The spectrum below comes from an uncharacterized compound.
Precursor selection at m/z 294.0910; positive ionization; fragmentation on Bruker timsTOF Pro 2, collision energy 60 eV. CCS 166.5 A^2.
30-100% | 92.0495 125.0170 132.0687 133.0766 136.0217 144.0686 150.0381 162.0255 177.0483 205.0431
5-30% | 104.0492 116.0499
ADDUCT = [M+H]+
FORMULA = C13H15N3O3S
SMILES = C(=O)(NCCC(=O)O)c1cc(C)n(-c2nccs2)c1C
NAME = 3-{[2,5-dimethyl-1-(1,3-thiazol-2-yl)-1H-pyrrol-3-yl]formamido}propanoic acid
